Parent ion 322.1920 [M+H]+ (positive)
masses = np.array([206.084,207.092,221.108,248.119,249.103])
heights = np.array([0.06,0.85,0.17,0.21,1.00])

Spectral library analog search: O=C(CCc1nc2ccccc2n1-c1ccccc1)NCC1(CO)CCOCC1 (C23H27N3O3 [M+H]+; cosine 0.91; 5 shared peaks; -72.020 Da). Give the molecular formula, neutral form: C20H23N3O. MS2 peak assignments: 249.103 C16H13N2O+, 248.119 C16H14N3+, 207.092 C14H11N2+. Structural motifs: amide; benzene ring; imidazole. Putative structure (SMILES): CCC(C)NC(=O)CCc1nc2ccccc2n1-c1ccccc1. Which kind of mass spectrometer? Bruker timsTOF Pro 2. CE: 40 eV. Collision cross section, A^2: 183.9.
